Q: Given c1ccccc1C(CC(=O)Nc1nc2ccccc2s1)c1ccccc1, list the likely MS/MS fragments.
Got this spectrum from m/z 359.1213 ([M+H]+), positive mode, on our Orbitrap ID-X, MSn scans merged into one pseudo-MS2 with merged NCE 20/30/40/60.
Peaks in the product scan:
167.0856:24[C13H11+] 166.0778:2[C13H10+] 165.0700:10[C13H9+] 152.0621:10 151.0324:100[C7H7N2S+] 124.0216:17 118.0526:4 109.0107:33 92.0495:7 80.0495:17 68.9793:3 65.0386:18 53.0386:6
